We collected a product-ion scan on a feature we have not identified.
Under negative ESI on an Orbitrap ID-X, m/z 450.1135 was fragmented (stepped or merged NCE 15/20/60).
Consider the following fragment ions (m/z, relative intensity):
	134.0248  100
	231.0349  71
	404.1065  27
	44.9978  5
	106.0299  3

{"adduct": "[M+HCOO]-", "neutral_mass": "405.1147", "precursor_ion": "C23H20N3O5S-", "fragments": "404.1065 C22H18N3O3S-; 134.0248 C7H4NO2-; 106.0299 C6H4NO-", "neutral_losses": "CH2O2 (formic acid from the adduct) to 404.1065", "formula": "C22H19N3O3S", "rdbe": "15", "groups": "amide; benzene ring; thiophene", "name": "N-(4-{[5-(2-METHYLPHENYL)-1,3,4-OXADIAZOL-2-YL]METHOXY}PHENYL)-2-(THIOPHEN-2-YL)ACETAMIDE", "smiles": "Cc1ccccc1-c1nnc(COc2ccc(NC(=O)Cc3cccs3)cc2)o1"}
